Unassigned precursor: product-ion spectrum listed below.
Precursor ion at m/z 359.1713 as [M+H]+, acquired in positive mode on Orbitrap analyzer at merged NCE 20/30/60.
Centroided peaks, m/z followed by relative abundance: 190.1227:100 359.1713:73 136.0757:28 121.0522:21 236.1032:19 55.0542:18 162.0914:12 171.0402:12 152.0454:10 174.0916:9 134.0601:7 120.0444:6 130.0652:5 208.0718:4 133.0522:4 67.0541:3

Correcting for [M+H]+, the parent compound comes out at 359.1713 - 1.0073 = 358.1640 Da.
My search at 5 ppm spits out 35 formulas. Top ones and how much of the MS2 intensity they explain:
C18H22N4O4 -0.2 ppm, 100%
C16H24F2N4OS +0.4 ppm, 96%
C15H23FN4O5 -3.4 ppm, 100%
Rather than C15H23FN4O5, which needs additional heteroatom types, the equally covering C18H22N4O4 is selected (-0.2 ppm, RDBE 10).
Identify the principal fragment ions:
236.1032 C11H14N3O3+, loss of C7H9NO
190.1227 C12H16NO+, loss of C6H7N3O3
174.0916 C11H12NO+, loss of C7H11N3O3
162.0914 C10H12NO+, loss of C8H11N3O3
152.0454 C6H6N3O2+, loss of C12H17NO2
136.0757 C8H10NO+, loss of C10H13N3O3
134.0601 C8H8NO+, loss of C10H15N3O3
121.0522 C7H7NO+, loss of C11H16N3O3
55.0542 C4H7+, loss of C14H16N4O4
Compound: COc1ccccc1N1CCC(NC(=O)c2cn(C)c(=O)[nH]c2=O)CC1; Formula: C18H22N4O4
